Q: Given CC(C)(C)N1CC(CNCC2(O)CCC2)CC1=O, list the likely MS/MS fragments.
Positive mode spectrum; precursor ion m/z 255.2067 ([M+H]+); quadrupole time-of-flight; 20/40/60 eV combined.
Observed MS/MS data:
69.070; 0.04 / 70.066; 0.03 / 79.054; 0.03 / 81.071; 0.04 / 84.045; 0.04 / 84.081; 0.04 / 91.054; 0.03 / 96.045; 0.03 / 98.061; 0.19 / 98.097; 0.36 / 115.087; 0.05 / 164.108; 0.07 / 181.134; 1.00 / 199.145; 0.54 / 237.197; 0.21 / 255.207; 0.52
CCS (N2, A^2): 157.8
